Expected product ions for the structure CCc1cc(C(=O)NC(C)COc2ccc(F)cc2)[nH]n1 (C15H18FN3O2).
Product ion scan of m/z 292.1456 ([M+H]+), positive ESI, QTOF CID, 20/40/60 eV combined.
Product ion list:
123.0564 1000; 180.1138 282;
292.1465 161 "C15H19FN3O2+"; 122.0721 137;
153.0719 56 "C9H10FO+"; 108.0326 25;
125.0409 24 "C7H6FO+"
